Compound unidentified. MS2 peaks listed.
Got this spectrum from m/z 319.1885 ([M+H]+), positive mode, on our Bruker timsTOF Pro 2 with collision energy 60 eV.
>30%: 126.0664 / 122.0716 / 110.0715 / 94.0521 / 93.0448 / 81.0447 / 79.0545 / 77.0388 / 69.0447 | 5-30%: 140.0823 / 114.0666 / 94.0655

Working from [M+H]+: M = 319.1885 - 1.0073 = 318.1812 Da.
formula_candidates=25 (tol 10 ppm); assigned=C15H22N6O2; error=+2.5 ppm; rdbe=8
Assign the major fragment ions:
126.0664 C5H8N3O+, loss of C10H15N3O
122.0716 C6H8N3+, loss of C9H15N3O2
110.0715 C5H8N3+, loss of C10H15N3O2
94.0521 C5H6N2+, loss of C10H17N4O2
93.0448 C5H5N2+, loss of C10H18N4O2
79.0545 C6H7+, loss of C9H16N6O2
77.0388 C6H5+, loss of C9H18N6O2
With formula C15H22N6O2, the structure that explains the spectrum is C1C(c2nn(C)c(=O)n2C)CC(CNc2ccnc(C)n2)C1O.
